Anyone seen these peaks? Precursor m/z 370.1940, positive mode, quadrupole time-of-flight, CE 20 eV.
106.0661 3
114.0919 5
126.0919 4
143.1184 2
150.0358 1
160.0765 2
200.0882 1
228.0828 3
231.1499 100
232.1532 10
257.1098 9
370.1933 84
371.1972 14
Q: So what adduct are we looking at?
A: [M+H]+
Q: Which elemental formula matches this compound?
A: C21H24FN3O2
Q: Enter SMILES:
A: N(CCC(=O)N1CCCC1)C(C(=O)Nc1ccc(F)cc1)c1ccccc1
Q: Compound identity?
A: N-(4-fluorophenyl)-2-{[3-oxo-3-(pyrrolidin-1-yl)propyl]amino}-2-phenylacetamide
